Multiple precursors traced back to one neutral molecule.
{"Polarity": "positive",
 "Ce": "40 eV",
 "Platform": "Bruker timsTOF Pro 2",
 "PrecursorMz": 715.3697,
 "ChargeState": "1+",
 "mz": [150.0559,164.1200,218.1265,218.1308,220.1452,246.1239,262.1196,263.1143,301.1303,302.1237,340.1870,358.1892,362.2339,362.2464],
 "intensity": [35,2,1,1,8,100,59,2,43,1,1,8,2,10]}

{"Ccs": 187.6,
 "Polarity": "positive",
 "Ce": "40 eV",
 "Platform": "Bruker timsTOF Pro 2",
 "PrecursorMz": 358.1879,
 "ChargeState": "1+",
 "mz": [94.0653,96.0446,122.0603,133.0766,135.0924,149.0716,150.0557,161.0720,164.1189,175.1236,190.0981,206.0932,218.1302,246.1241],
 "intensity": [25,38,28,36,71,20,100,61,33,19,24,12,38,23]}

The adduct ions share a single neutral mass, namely 357.1812 from 715.3697 as [2M+H]+; 357.1806 from 358.1879 as [M+H]+.
Top-ranked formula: C18H23N5O3
Major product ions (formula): from the [2M+H]+ precursor, 301.1303 C15H17N4O3+; 262.1196 C13H16N3O3+; 246.1239 C13H16N3O2+; 220.1452 C12H18N3O+; 150.0559 C8H8NO2+
Proposed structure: Cc1ocnc1CNC(=O)C1CC(=O)N(C2CC2)C1c1cnn(C)c1C
